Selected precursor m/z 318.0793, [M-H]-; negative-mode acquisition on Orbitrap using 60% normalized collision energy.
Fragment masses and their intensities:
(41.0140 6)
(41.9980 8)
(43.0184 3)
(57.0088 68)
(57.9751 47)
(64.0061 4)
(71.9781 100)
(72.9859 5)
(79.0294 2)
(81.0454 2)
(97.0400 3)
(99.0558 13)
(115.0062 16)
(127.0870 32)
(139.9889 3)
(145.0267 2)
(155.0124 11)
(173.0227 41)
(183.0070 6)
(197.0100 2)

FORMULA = C11H18ClN5O2S
SMILES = CCOCCCNC(=S)NNC(=O)c1nn(C)cc1Cl
